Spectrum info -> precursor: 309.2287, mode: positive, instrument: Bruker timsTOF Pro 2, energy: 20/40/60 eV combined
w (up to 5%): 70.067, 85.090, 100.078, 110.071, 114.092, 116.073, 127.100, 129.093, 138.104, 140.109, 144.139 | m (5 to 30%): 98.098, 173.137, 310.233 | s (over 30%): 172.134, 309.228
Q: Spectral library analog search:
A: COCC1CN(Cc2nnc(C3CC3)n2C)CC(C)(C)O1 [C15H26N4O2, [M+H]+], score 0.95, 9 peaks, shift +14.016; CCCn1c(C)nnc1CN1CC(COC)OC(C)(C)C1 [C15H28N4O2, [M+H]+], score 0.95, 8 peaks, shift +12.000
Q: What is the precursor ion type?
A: [M+H]+
Q: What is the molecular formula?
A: C16H28N4O2
Q: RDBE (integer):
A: 5
Q: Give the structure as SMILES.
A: COCC1CN(Cc2nnc(C3CCC3)n2C)CC(C)(C)O1
